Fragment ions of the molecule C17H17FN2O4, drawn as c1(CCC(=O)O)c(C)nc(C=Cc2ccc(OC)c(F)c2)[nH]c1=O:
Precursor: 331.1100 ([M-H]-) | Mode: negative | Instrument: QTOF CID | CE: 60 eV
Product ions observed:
162.036 999
271.090 488 C15H12FN2O2-
214.066 251
137.041 186 C8H6FO-
269.073 141 C15H10FN2O2-
213.059 112
257.073 96 C14H10FN2O2-
256.065 81
215.065 73 C12H8FN2O-
243.058 69 C13H8FN2O2-
226.068 68 C14H9FNO-
228.083 67 C14H11FNO-
212.052 56 C13H7FNO-
255.057 46 C14H8FN2O2-
187.057 45
135.025 40 C8H4FO-
199.043 33
241.079 31 C14H10FN2O-
227.063 30 C13H8FN2O-
229.080 28 C13H10FN2O-
